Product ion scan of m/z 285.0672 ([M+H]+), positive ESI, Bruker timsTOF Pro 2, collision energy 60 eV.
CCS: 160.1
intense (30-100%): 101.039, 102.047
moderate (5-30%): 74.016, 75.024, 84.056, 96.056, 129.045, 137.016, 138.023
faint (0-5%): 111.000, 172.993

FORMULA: C12H14Cl2N4
SMILES: CC(NCc1ncnn1C)c1ccc(Cl)cc1Cl
